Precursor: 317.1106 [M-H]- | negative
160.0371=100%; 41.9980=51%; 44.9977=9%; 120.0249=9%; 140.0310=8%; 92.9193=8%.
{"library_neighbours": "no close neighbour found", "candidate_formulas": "C9H20F2N4O4S (+1.7 ppm), C20H15FN2O (+3.3 ppm), C14H17F3N2O3 (-3.9 ppm); 30 CHNOPSFCl formulas within 5 ppm", "formula": "C14H17F3N2O3", "fragments": "160.0371 C7H5F3N-, 140.0310 C7H4F2N-, 120.0249 C7H3FN-, 41.9980 CNO-", "diagnostic_ions": "41.9980 = cyanate", "groups": "alcohol; urea; benzene ring; trifluoromethyl", "smiles": "O=C(NCC1(O)CCOCC1)Nc1ccccc1C(F)(F)F", "instrument": "Orbitrap ID-X", "collision_energy": "60% (normalized)"}
